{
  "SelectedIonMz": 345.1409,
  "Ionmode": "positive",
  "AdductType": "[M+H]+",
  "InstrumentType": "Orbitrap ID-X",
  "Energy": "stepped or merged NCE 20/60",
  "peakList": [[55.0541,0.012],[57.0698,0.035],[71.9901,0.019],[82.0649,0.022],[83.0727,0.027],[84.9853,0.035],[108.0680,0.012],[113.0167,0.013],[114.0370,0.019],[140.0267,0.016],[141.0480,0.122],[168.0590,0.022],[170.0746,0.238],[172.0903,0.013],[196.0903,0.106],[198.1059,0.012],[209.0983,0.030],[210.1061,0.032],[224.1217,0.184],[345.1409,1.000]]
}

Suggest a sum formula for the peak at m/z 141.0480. C6H9N2S+. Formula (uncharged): C14H24N4O2S2. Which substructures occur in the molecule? aniline nitrogen; sulfonamide; piperidine. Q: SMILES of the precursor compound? CC(C)(C)c1nnc(N2CCCC(NS(=O)(=O)C3CC3)C2)s1.
